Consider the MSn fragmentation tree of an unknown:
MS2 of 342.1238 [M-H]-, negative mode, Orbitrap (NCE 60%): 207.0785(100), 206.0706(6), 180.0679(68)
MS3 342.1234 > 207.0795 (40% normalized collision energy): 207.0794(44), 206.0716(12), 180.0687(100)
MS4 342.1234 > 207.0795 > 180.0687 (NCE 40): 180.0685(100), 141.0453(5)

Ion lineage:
C21H16N3O2- -(C8H7O2)-> C13H9N3- -(CHN)-> C12H8N2-
Formula: C21H17N3O2
Smiles: c1cc(NCc2ccc3c(c2)OCO3)cc(-c2nc3ccccc3[nH]2)c1
